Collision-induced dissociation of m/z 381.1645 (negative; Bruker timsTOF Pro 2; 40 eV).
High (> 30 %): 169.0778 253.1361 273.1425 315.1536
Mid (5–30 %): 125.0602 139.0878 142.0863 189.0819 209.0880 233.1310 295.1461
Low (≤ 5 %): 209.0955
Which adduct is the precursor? [M+HCOO]-. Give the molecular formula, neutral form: C15H23F3N2O3. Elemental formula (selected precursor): C16H24F3N2O5-. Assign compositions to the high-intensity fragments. 273.1425 C13H19F2N2O2-; 253.1361 C13H18FN2O2-; 169.0778 C8H10FN2O-. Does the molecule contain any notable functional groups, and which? amide, piperidine, trifluoromethyl. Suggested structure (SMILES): C(C)(=O)NC1CCC(C(F)(F)F)N(C(=O)CC2CCOCC2)C1.
